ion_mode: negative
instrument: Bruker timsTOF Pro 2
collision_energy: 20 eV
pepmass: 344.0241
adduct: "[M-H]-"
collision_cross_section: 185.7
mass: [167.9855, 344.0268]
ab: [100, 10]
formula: C16H9ClFN3O3
fragments: 167.9855 C7H3ClNO2-
smiles: O=c1oc2cc(Cl)ccc2n1Cc1nc(-c2ccc(F)cc2)no1
